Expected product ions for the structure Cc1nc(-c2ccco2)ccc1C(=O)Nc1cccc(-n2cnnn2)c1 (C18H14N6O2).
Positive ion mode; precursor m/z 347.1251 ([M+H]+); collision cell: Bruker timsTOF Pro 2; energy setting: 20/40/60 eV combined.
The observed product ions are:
319.120 100
158.061 72
186.056 65
130.066 42
103.055 28
131.050 12
77.039 11
117.058 7
140.050 4
132.080 3
128.050 3
157.053 3
160.073 3
104.049 3
Ion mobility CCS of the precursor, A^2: 176.4
